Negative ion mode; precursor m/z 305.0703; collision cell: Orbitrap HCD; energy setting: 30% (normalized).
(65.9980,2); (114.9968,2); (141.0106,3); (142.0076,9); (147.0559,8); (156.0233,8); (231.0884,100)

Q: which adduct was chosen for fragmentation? [M-H]-
Deduce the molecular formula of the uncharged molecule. C13H14N4O3S
Assigned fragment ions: 156.0233 C5H6N3OS-; 142.0076 C4H4N3OS-
Name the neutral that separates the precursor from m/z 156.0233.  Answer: C8H7NO2
Annotation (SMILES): COc1cccc(NC(=O)CSc2nc(=O)cc(N)[nH]2)c1
